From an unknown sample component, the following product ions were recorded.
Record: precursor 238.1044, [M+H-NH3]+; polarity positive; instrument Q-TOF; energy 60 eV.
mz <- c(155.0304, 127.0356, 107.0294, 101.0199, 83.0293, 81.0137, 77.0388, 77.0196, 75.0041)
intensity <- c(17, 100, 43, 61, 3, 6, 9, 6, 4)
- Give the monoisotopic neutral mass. 254.1231
- Ion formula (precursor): C13H14F2NO+
- Identify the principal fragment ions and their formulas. 155.0304 C8H5F2O+, 127.0356 C7H5F2+, 107.0294 C7H4F+, 77.0388 C6H5+
- Any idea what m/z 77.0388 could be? C6H5+
- Name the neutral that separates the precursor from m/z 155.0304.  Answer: C5H9N
- Are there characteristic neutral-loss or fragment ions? 77.0388 = phenyl
- MolecularFormula: C13H16F2N2O
- Double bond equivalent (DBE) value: 6
- Present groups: amide; primary amine; benzene ring; aryl fluoride
- In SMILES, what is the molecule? Cc1cc(F)c(C(=O)NCC2CC(N)C2)cc1F
